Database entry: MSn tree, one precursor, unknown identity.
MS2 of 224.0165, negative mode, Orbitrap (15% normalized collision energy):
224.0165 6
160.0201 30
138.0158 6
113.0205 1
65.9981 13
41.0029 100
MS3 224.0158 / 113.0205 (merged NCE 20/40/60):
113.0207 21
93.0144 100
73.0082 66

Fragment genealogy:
C10H4F2NO3-, minus C4HNO3 gives C6H3F2-
Give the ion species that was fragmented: [M-H]-
What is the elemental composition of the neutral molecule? C10H5F2NO3
Structural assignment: O=C(O)c1cc(-c2c(F)cccc2F)no1
Which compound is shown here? 3-(2,6-difluorophenyl)-1,2-oxazole-5-carboxylic acid
